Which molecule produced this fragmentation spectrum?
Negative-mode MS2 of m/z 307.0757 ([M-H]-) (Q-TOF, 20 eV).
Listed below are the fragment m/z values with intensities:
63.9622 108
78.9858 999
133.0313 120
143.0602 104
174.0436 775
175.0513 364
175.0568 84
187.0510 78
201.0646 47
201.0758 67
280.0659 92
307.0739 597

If [M-H]- is correct, the neutral compound is 307.0757 + 1.0073 = 308.0830 Da.
10 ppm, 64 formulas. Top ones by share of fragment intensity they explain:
C14H16N2O4S -0.3 ppm, 97%
C10H20F3O3PS +2.2 ppm, 91%
C13H14FN4O2P -2.8 ppm, 92%
C8H17N6O3PS +3.0 ppm, 100%
C9H11F3N6O3 -4.9 ppm, 96%
Peak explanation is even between C14H16N2O4S and C8H17N6O3PS. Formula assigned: C14H16N2O4S (-0.3 ppm, RDBE 8).
Reading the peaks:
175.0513 C9H7N2O2-, loss of C5H8O2S
174.0436 C9H6N2O2-, loss of C5H9O2S
143.0602 C9H7N2-, loss of C5H8O4S
78.9858 CH3O2S-, loss of C13H12N2O2
63.9622 O2S-, loss of C14H15N2O2
Substructure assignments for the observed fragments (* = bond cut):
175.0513 *N(*)C(=O)Cc1noc2ccccc12
174.0436 *N(*)C(=O)Cc1noc2ccccc12
78.9858 *S(C)(=O)=O
Our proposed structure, CS(=O)(=O)C1CCN(C(=O)Cc2noc3ccccc23)C1, matches the formula C14H16N2O4S.
